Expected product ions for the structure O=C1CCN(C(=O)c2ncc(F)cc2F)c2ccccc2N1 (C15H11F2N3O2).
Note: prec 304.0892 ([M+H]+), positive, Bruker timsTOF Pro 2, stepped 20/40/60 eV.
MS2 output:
92.050	96	C6H6N+
114.015	167	C5H2F2N+
142.010	53	C6H2F2NO+
145.076	62	C9H9N2+
212.063	36	C9H8F2N3O+
231.061	34
232.069	999	C12H8F2N3+
244.068	165	C13H8F2N3+
250.079	30	C12H10F2N3O+
262.079	106	C13H10F2N3O+
286.079	37	C15H10F2N3O+
304.090	660	C15H12F2N3O2+
Collision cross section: 160.0
